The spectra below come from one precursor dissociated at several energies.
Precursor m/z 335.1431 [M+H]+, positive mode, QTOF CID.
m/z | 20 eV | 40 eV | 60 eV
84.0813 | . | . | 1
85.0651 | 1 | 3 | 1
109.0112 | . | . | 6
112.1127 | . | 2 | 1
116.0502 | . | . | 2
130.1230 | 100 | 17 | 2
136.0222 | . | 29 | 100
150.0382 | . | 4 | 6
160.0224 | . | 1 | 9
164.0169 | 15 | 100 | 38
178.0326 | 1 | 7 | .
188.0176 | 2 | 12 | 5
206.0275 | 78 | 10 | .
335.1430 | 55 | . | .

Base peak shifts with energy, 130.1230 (C7H16NO+) first, then 136.0222 (C7H6NS+) at the top of the ramp.
Exercise: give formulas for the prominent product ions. 206.0275 C10H8NO2S+, 188.0176 C10H6NOS+, 164.0169 C8H6NOS+, 136.0222 C7H6NS+, 130.1230 C7H16NO+. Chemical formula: C17H22N2O3S. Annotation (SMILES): N(CC)(CC1CCCO1)C(=O)CC1Sc2ccccc2NC1=O. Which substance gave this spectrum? N-ethyl-2-(3-oxo-3,4-dihydro-2H-1,4-benzothiazin-2-yl)-N-[(oxolan-2-yl)methyl]acetamide.
